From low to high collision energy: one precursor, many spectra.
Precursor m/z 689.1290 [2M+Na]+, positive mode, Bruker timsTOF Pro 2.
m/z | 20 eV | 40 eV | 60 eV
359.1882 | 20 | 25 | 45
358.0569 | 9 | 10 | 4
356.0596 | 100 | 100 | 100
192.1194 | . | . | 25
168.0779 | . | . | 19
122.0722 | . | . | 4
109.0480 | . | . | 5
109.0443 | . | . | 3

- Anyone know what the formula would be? C14H12FN5O2S
- 2D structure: O=S(=O)(Nc1nc2ncccn2n1)c1ccc(C2CC2)cc1F
- Name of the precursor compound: 4-cyclopropyl-2-fluoro-N-{[1,2,4]triazolo[1,5-a]pyrimidin-2-yl}benzene-1-sulfonamide
